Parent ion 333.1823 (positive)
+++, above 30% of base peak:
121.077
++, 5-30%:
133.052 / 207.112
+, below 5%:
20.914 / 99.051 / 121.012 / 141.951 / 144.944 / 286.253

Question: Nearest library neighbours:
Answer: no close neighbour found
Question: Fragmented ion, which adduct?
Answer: [M+H]+
Question: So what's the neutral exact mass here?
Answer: 332.1736
Question: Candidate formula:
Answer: C18H24N2O4
Question: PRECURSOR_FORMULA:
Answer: C18H25N2O4+
Question: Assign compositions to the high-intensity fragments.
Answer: 207.112 C11H15N2O2+; 133.052 C8H7NO+; 121.077 C7H9N2+
Question: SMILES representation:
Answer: CN(C(C)=O)c1ccc(NC(=O)CC2(C(=O)O)CCCCC2)cc1
Question: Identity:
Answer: 1-({[4-(N-methylacetamido)phenyl]carbamoyl}methyl)cyclohexane-1-carboxylic acid
Question: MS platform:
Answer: Bruker timsTOF Pro 2
Question: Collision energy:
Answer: 60 eV
Question: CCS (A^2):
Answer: 217.0
